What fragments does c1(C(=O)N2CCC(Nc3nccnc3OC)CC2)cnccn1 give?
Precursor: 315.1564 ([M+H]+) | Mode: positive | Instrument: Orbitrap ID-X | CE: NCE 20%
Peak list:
mz,intensity,formula
315.157,100,C15H19N6O2+
297.146,7,C15H17N6O+
232.083,11,
190.097,92,C10H12N3O+
138.066,7,C6H8N3O+
136.050,33,C6H6N3O+
126.066,10,C5H8N3O+
125.034,8,
124.050,2,C5H6N3O+
84.081,3,C5H10N+
67.054,11,C5H7+
